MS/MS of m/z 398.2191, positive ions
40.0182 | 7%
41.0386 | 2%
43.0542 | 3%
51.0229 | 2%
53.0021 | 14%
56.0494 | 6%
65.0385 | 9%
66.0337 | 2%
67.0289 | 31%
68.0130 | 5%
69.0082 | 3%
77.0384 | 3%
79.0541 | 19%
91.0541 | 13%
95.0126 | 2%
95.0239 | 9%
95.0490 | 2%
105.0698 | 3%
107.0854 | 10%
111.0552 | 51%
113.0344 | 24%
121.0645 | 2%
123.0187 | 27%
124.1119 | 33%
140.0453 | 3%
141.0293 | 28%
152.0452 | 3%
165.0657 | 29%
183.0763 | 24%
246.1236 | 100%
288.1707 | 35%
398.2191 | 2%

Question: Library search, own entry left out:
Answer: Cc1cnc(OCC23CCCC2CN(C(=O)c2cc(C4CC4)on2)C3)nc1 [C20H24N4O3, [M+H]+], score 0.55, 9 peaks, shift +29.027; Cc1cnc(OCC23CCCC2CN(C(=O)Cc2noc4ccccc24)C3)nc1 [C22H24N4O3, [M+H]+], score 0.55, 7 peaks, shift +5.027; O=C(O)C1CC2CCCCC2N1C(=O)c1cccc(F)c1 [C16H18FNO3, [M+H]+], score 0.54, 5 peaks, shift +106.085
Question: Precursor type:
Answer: [M+H]+
Question: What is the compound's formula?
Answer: C21H27N5O3
Question: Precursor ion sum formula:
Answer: C21H28N5O3+
Question: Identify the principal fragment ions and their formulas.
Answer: 288.1707 C16H22N3O2+, 246.1236 C13H16N3O2+, 124.1119 C8H14N+, 111.0552 C5H7N2O+, 67.0289 C3H3N2+
Question: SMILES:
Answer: Cc1cnc(OCC23CCCC2CN(C(=O)c2ccc(=O)n(C(C)C)n2)C3)nc1
Question: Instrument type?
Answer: Orbitrap ID-X, MSn scans merged into one pseudo-MS2
Question: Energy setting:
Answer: merged NCE 20/30/40/60
